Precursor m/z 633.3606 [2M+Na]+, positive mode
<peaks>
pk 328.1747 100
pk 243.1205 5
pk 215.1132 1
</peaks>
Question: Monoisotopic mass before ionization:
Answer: 305.1852
Question: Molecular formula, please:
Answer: C15H23N5O2
Question: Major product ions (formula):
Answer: 328.1747 C15H23N5NaO2+
Question: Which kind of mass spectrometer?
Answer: Bruker timsTOF Pro 2
Question: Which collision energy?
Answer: 60 eV
Question: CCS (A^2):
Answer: 241.6
